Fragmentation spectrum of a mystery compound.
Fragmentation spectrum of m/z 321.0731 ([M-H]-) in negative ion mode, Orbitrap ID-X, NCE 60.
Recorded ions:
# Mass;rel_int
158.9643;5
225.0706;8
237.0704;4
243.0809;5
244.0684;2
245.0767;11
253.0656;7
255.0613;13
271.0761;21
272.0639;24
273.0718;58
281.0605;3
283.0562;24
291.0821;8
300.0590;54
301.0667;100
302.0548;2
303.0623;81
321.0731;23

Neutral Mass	322.0805
Precursor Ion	C20H11F2O2-
Fragments	303.0623 C20H9F2O-; 301.0667 C20H10FO2-; 283.0562 C20H8FO-; 273.0718 C19H10FO-; 255.0613 C19H8F-
Formula	C20H12F2O2
Rdbe	14
Smiles	Oc1c(F)cc2ccccc2c1-c1c(O)c(F)cc2ccccc12
Name	(S)-3,3'-Difluoro-[1,1'-binaphthalene]-2,2'-diol
